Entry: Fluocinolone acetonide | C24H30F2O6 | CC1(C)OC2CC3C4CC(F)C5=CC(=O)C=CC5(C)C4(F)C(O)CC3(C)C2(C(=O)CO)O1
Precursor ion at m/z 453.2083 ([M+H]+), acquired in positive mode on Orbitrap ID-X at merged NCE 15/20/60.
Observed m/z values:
(121.065,1000) (C8H9O+), (337.145,297) (C18H22FO5+), (253.123,216) (C17H17O2+), (91.054,179) (C7H7+), (291.139,164) (C17H20FO3+), (413.197,156) (C24H29O6+), (319.134,151) (C18H20FO4+), (171.081,151), (223.113,149) (C13H16FO2+), (145.065,147), (159.081,145), (105.070,140) (C8H9+)
